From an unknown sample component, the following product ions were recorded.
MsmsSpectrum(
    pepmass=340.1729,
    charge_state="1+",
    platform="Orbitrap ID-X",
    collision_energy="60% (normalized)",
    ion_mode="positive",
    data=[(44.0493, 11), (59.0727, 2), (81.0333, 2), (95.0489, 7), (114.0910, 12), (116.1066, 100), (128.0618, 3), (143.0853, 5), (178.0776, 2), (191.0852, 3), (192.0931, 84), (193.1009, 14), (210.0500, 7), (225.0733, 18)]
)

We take [M+H]+, so the intact neutral weighs 340.1729 - 1.0073 = 339.1656 Da.
We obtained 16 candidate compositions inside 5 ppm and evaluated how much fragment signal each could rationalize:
C21H25NOS -0.2 ppm, 100%
C11H23F2N7OS +1.0 ppm, 66%
C13H29N3O3S2 +1.7 ppm, 84%
Best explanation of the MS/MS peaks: C21H25NOS (-0.2 ppm, RDBE 10).
Observed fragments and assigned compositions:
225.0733 C15H13S+, loss of C6H13NO
210.0500 C14H10S+, loss of C7H16NO
193.1009 C15H13+, loss of C6H13NOS
192.0931 C15H12+, loss of C6H14NOS
143.0853 C11H11+, loss of C10H15NOS
116.1066 C6H14NO+, loss of C15H12S
114.0910 C6H12NO+, loss of C15H14S
95.0489 C6H7O+, loss of C15H19NS
44.0493 C2H6N+, loss of C19H20OS
The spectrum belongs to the C21H25NOS compound Cc1ccc2c(c1)C(OC1CCN(C)CC1)c1ccccc1CS2.
